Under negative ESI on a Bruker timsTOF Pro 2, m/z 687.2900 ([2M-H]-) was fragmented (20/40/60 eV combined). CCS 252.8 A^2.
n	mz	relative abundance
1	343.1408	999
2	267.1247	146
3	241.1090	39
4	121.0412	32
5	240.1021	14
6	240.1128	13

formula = C17H20N4O4
fragments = 343.1408 C17H19N4O4-, 267.1247 C15H15N4O-, 241.1090 C13H13N4O-
smiles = COCCn1cc2c(n1)C(NC(=O)c1cncc(C(=O)O)c1)CCC2
